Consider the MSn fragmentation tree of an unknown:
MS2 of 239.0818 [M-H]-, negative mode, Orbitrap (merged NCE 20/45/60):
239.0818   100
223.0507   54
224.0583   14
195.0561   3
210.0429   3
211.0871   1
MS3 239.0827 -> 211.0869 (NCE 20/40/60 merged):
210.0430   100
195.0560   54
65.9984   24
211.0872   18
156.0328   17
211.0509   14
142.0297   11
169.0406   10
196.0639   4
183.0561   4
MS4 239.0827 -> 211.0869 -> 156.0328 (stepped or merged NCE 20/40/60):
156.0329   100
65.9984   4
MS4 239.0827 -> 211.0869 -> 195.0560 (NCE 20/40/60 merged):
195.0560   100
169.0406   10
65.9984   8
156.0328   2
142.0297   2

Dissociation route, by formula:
C14H11N2O2- -(CO)-> C13H11N2O- -(CH4)-> C12H7N2O-
1. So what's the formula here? C14H12N2O2
2. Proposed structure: CC(C)c1nc2c([nH]1)C(=O)C(=O)c1ccccc1-2
